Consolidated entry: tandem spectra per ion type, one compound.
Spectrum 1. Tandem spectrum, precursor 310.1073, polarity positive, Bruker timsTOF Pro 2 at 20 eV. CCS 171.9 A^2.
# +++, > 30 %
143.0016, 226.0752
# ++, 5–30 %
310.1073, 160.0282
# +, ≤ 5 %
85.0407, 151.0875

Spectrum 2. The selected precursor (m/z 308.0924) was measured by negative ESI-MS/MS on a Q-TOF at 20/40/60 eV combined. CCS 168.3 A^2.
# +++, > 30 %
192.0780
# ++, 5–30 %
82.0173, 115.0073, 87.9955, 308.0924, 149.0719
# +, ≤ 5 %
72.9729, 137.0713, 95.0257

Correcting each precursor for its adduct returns 309.1000 from 310.1073 as [M+H]+, 309.0997 from 308.0924 as [M-H]-.
1. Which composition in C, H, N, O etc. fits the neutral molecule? C13H16ClN5O2
2. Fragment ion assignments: from the [M+H]+ precursor, 226.0752 C10H13ClN3O+; 160.0282 C5H7ClN3O+; 143.0016 C5H4ClN2O+
3. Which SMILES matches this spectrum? C1CCC(NC(=O)c2c(Cl)cnn2C)C1Oc1cn[nH]c1
